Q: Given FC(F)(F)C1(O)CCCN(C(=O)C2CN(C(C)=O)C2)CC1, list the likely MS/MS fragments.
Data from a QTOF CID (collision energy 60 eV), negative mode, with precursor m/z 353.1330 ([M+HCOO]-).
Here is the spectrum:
high (> 30 %): 68.995 [CF3-],99.056 [C4H7N2O-]
mid (5–30 %): 95.050 [C6H7O-]
low (≤ 5 %): 81.045 [C4H5N2-],141.064
